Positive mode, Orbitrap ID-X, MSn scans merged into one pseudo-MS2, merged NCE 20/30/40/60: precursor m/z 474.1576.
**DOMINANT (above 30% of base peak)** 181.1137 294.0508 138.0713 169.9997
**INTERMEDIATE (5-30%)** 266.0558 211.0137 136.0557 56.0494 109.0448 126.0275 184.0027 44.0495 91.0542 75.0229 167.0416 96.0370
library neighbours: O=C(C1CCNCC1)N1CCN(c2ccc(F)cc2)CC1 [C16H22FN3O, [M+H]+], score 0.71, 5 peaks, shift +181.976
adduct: [M+H]+
neutral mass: 473.1497
formula: C23H22F3N5OS
fragments: 294.0508 C13H10F2N3OS+; 181.1137 C10H14FN2+; 138.0713 C8H9FN+
smiles: CCc1nc2sc(C(c3ccc(F)c(F)c3)N3CCN(c4ccc(F)cc4)CC3)c(O)n2n1
